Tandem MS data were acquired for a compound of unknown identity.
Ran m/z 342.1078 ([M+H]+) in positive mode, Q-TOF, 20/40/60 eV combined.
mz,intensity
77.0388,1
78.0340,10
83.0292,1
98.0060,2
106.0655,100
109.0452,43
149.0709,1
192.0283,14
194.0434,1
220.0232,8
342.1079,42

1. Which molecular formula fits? C18H16FN3OS
2. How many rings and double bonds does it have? 12
3. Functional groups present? amide, benzene ring, pyridine, thiazole, aryl fluoride
4. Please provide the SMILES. c1(C(=O)NCCc2ccccn2)cnc(Cc2ccc(F)cc2)s1
